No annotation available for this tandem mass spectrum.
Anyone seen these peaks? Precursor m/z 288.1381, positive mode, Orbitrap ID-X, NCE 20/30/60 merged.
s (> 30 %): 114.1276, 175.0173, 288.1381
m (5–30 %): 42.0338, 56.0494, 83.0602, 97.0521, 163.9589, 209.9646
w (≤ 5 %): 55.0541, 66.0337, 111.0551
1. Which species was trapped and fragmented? [M+H]+
2. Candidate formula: C12H21N3O3S
3. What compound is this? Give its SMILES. CCC1CCN(S(=O)(=O)NCc2ocnc2C)CC1
